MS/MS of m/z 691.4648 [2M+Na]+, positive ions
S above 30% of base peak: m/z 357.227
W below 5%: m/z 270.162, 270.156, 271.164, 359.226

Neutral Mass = 334.2369
Formula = C18H30N4O2
Precursor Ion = C36H60N8NaO4+
Fragments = 270.162 C16H20N3O+
Smiles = CN(C)C(=O)CC1(O)CCCN(Cc2ccn(C3CCCC3)n2)C1
Instrument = Bruker timsTOF Pro 2
Collision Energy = 20/40/60 eV combined
Ccs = 255.8
